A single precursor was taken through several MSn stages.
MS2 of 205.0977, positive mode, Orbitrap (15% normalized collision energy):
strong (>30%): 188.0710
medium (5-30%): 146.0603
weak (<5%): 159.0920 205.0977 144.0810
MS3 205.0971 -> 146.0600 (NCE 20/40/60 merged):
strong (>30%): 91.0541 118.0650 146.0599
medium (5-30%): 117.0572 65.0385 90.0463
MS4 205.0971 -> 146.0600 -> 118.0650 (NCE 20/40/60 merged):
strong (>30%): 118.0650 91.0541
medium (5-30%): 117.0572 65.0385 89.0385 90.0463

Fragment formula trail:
C11H13N2O2+ -(C2H5NO)-> C9H8NO+ -(CO)-> C8H8N+
Q: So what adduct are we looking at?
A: [M+H]+
Q: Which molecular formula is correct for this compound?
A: C11H12N2O2
Q: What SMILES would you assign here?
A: NC(Cc1c[nH]c2ccccc12)C(=O)O
Q: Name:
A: tryptophan
